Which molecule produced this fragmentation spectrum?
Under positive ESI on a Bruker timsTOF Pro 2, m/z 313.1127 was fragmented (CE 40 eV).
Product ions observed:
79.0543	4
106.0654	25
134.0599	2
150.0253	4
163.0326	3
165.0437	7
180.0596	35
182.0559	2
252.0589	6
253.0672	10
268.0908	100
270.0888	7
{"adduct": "[M+H]+", "neutral_mass": "312.1045", "precursor_ion": "C16H17N4OS+", "fragments": "268.0908 C15H14N3S+; 180.0596 C8H10N3S+; 106.0654 C7H8N+", "neutral_losses": "CH3NO (formamide (or NH3 + CO)) to 268.0908", "formula": "C16H16N4OS", "rdbe": "11", "groups": "amide; aniline nitrogen; benzene ring; thiophene; pyrimidine", "smiles": "c1nc(NC(C(N)=O)c2ccccc2)c2cc(CC)sc2n1"}
